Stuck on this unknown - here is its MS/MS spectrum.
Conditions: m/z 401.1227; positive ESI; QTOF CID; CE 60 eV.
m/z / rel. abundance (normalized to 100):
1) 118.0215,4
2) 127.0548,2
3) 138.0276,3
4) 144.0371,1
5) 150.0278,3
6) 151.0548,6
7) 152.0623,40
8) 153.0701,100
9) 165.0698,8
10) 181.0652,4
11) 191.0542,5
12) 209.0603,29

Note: [M+H]+ assumed; M = 401.1227 - 1.0073 = 400.1154 Da.
How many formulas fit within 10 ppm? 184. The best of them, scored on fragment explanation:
C13H15F3N10S +0.1 ppm, 100%
C15H13FN10O3 -0.5 ppm, 100%
C20H15F3N4O2 +1.8 ppm, 100%
Fragment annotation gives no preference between C20H15F3N4O2 and C13H15F3N10S; C20H15F3N4O2 is the formula (+1.8 ppm, RDBE 14).
Identify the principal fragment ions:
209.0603 C14H9O2+, loss of C6H7F3N4
191.0542 C6H6F3N4+, loss of C14H10O2
181.0652 C13H9O+, loss of C7H7F3N4O
165.0698 C13H9+, loss of C7H7F3N4O2
153.0701 C12H9+, loss of C8H7F3N4O2
151.0548 C12H7+, loss of C8H9F3N4O2
138.0276 C3H3F3N3+, loss of C17H13NO2
118.0215 C3H2F2N3+, loss of C17H14FNO2
Substructures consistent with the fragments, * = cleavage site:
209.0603 *C(=O)c1oc2c(ccc3ccccc32)c1C
191.0542 *N1CCn2c(nnc2C(F)(F)F)C1
181.0652 *c1oc2c(ccc3ccccc32)c1C
138.0276 *c1nnc(C(F)(F)F)n1*
Best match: n12c(nnc1C(F)(F)F)CN(C(=O)c1oc3c(ccc4ccccc43)c1C)CC2 [C20H15F3N4O2]
